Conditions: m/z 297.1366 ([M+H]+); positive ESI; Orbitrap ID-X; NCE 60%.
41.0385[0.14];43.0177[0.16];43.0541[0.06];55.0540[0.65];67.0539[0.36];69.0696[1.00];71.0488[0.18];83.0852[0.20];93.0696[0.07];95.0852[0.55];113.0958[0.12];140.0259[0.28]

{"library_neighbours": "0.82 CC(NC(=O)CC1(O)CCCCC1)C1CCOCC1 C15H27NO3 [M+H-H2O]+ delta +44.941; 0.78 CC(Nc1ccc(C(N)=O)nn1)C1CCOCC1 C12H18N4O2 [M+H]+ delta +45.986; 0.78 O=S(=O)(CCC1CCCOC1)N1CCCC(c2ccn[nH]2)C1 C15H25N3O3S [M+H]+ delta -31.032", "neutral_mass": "296.1292", "formula": "C15H21ClN2O2", "fragments": "95.0852 C7H11+; 69.0696 C5H9+; 55.0540 C4H7+", "groups": "amide, pyridine, aryl chloride", "smiles": "CCC1(C(=O)NC(C)c2ccc(Cl)cn2)CCOCC1"}
